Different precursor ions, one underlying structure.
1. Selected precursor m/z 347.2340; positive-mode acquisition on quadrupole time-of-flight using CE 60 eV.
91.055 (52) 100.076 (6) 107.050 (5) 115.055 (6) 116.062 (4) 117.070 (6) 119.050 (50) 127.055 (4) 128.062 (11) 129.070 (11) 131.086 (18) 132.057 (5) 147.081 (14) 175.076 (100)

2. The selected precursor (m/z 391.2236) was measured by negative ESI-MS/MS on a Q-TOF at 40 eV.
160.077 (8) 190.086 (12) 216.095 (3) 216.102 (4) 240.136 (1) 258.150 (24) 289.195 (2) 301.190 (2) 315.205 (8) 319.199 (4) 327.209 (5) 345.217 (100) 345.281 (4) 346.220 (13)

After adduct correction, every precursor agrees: 346.2267 from 347.2340 as [M+H]+; 346.2254 from 391.2236 as [M+HCOO]-.
{"formula": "C20H30N2O3", "fragments": "from the [M+HCOO]- precursor, 345.217 C20H29N2O3-, 315.205 C19H27N2O2-, 258.150 C16H20NO2-, 190.086 C11H12NO2-, 160.077 C10H10NO-", "smiles": "CC(C)C(CNC(=O)c1cccc(C2CCOC2)c1)N1CCOCC1"}
